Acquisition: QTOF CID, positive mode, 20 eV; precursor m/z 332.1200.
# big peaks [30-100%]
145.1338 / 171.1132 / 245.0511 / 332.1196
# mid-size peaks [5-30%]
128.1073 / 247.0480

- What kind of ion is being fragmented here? [M+H]+
- Which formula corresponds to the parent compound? C14H22ClN3O2S
- Interpreted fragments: 245.0511 C10H14ClN2OS+; 171.1132 C8H15N2O2+; 145.1338 C7H17N2O+; 128.1073 C7H14NO+
- Functional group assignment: tertiary amine, urea, morpholine, thiophene, aryl chloride
- Proposed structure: CC(CNC(=O)NCCc1ccc(Cl)s1)N1CCOCC1
- Proposed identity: 3-[2-(5-chlorothiophen-2-yl)ethyl]-1-[2-(morpholin-4-yl)propyl]urea
